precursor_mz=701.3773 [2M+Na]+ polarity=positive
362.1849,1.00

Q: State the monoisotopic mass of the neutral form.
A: 339.1947
Q: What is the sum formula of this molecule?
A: C20H25N3O2
Q: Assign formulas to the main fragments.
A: 362.1849 C20H25N3NaO2+
Q: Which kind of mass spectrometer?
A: Bruker timsTOF Pro 2
Q: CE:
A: 20 eV
Q: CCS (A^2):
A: 264.0
